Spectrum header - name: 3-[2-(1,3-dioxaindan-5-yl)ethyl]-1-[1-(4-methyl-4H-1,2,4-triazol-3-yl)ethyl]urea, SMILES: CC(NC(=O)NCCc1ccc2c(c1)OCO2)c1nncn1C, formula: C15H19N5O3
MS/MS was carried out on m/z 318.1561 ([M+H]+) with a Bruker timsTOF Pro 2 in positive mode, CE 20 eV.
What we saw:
84.056 : 0.40 "C3H6N3+" / 110.072 : 0.07 "C5H8N3+" / 127.098 : 1.00 "C5H11N4+" / 149.060 : 0.04 "C9H9O2+" / 153.078 : 0.70 "C6H9N4O+" / 166.087 : 0.03 "C9H12NO2+" / 318.157 : 0.12 "C15H20N5O3+"
Ion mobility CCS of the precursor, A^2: 164.0
